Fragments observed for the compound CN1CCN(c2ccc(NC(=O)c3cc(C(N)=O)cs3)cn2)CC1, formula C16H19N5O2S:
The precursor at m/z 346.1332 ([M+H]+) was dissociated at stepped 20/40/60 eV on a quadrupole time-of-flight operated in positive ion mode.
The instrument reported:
108.069 50
110.990 25
119.024 31
134.072 36
135.079 97
137.071 60
153.996 86
162.066 340
188.083 25
231.023 67
244.054 80
272.049 97
289.076 999
315.091 57
346.134 829
Ion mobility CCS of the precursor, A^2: 179.7
